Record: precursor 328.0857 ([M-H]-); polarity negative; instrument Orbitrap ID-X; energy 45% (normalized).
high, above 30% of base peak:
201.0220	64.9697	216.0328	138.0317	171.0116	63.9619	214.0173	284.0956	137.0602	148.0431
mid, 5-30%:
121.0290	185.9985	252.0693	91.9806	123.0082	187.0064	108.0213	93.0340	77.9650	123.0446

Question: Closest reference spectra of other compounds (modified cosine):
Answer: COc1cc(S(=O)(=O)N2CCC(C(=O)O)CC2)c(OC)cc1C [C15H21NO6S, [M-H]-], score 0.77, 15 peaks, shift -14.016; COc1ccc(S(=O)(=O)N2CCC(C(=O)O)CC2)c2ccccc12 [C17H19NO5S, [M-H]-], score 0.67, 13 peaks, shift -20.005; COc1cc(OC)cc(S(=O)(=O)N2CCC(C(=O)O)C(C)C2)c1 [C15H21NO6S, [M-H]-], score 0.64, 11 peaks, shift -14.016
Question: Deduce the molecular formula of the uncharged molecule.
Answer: C14H19NO6S
Question: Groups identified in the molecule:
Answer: carboxylic acid; methoxy; sulfonamide; benzene ring; piperidine
Question: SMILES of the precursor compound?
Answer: COc1ccc(S(=O)(=O)N2CCC(C(=O)O)CC2)c(OC)c1
